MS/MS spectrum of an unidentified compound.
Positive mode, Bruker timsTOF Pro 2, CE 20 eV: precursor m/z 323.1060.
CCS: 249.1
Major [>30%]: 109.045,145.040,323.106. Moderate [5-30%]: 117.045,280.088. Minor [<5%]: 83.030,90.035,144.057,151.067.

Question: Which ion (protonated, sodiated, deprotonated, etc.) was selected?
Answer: [M+H]+
Question: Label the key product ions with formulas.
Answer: 145.040 C8H5N2O+; 117.045 C7H5N2+; 109.045 C7H6F+
Question: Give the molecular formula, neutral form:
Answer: C16H11FN6O
Question: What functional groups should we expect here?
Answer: benzene ring; aryl fluoride
Question: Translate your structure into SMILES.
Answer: Fc1ccc(Cc2noc(-c3cccc(-n4cnnn4)c3)n2)cc1
Question: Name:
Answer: 1-(3-{3-[(4-fluorophenyl)methyl]-1,2,4-oxadiazol-5-yl}phenyl)-1H-1,2,3,4-tetrazole
